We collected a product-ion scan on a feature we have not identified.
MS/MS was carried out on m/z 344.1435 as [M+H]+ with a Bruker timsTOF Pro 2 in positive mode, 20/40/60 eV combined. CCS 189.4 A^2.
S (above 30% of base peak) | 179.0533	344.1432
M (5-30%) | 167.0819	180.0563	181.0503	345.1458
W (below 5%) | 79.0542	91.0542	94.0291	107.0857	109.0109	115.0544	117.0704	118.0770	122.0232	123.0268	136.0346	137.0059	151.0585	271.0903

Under [M+H]+, neutral M equals 344.1435 - 1.0073 = 343.1362 Da.
10 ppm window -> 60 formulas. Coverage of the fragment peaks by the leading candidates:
C18H21N3O2S +2.3 ppm, 89%
C16H26NO3PS -2.6 ppm, 87%
C17H26ClNO2S -3.1 ppm, 87%
Record: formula C18H21N3O2S; mass accuracy +2.3 ppm; RDBE 10; chosen by fragment support.
What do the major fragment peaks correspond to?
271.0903 C15H15N2OS+, loss of C3H7NO
179.0533 C10H11OS+, loss of C8H11N3O
137.0059 C7H5OS+, loss of C11H17N3O
All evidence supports C18H21N3O2S with the connectivity C1Cc2sc(C(=O)Nc3ccnc(C(=O)N(C)C)c3)cc2CC1C.
